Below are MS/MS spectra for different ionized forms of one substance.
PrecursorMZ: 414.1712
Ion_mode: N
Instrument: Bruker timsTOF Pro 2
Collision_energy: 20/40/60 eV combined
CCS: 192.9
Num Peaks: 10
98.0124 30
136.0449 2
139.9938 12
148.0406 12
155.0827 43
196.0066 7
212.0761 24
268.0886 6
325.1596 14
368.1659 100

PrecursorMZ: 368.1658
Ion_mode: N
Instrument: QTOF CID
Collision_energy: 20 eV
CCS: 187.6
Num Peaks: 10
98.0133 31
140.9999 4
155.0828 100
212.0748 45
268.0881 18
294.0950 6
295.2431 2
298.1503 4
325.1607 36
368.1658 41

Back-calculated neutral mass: 369.1730 from 414.1712 as [M+HCOO]-, 369.1731 from 368.1658 as [M-H]-.
- What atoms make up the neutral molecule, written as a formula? C17H27N3O4S
- Annotate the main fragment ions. from the [M-H]- precursor, 325.1607 C16H25N2O3S-, 294.0950 C13H16N3O3S-, 212.0748 C10H14NO2S-, 155.0828 C7H11N2O2-, 98.0133 C3H2N2O2-
- Structural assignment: CCN(CC)S(=O)(=O)c1ccc(C(=O)N(CC(N)=O)C(C)(C)C)cc1
